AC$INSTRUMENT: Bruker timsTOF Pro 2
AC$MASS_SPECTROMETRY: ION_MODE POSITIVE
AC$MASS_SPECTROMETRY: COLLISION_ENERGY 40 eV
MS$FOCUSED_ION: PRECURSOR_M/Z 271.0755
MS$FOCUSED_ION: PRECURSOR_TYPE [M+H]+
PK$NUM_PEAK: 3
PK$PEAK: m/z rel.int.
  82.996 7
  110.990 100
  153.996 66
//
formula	C11H14N2O4S
name	2-[1-(5-carbamoylthiophen-2-yl)-N-propylformamido]acetic acid
smiles	CCCN(CC(=O)O)C(=O)c1ccc(C(N)=O)s1
